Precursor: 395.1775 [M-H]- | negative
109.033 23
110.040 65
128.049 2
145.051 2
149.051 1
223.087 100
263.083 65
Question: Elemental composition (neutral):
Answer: C23H25FN2O3
Question: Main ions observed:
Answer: 263.083 C13H12FN2O3-, 110.040 C6H5FN-
Question: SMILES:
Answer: O=C(CC1CCCc2ccccc21)Nc1ccc(C(=O)N2CCOCC2)c(F)c1
Question: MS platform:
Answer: Bruker timsTOF Pro 2
Question: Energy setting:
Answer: 60 eV
Question: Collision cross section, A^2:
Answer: 230.1
